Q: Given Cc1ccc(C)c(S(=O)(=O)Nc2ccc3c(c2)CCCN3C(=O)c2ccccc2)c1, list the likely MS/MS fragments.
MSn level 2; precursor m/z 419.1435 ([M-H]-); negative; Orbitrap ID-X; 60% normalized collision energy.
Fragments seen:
(63.962,97) (151.022,154) (169.032,999) (222.080,77) (250.111,93) (313.102,103) (391.113,119) (419.144,88)
